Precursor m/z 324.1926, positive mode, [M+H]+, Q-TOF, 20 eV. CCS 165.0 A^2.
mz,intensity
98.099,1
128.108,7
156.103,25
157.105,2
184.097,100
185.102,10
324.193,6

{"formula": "C16H25N3O4", "groups": "amide; lactam; methoxy", "smiles": "COC1CCCCN(CC(=O)NCCc2c(C)noc2C)C1=O"}
